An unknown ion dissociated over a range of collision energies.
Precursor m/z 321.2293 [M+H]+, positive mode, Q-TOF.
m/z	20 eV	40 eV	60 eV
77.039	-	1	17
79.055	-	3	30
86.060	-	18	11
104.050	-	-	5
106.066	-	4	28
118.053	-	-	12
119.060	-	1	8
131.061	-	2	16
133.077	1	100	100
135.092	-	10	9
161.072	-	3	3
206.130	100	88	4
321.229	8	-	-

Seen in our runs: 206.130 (C11H16N3O+) tops the low-energy scan, 133.077 (C8H9N2+) tops the high-energy scan.
Peak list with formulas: 206.130 C11H16N3O+; 133.077 C8H9N2+; 131.061 C8H7N2+; 118.053 C7H6N2+; 106.066 C7H8N+; 86.060 C4H8NO+; 79.055 C6H7+
What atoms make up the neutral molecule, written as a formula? C17H28N4O2
Identify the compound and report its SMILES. CCC(CC)C(=O)NC1CCCc2cn(CC(=O)N(C)C)nc21
